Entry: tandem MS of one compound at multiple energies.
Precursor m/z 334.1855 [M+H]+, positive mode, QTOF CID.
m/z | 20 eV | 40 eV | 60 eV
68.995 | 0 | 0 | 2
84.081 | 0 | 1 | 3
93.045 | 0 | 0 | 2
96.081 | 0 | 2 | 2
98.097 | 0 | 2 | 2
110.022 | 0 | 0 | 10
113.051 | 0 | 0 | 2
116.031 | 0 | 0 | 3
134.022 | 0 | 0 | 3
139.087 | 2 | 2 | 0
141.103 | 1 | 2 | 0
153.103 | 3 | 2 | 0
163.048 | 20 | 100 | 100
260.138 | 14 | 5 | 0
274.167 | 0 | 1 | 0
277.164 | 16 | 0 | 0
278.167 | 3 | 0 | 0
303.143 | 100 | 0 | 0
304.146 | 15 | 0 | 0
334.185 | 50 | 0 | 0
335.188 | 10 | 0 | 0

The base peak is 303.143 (C13H18F3N4O+) when the collision energy is low and 163.048 (C6H6F3N2+) when it is high.
1. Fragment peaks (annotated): 303.143 C13H18F3N4O+; 277.164 C12H20F3N4+; 260.138 C12H17F3N3+; 163.048 C6H6F3N2+
2. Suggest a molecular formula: C14H22F3N5O
3. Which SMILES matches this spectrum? CNC(=O)NCC1CCCCN1Cc1cc(C(F)(F)F)nn1C
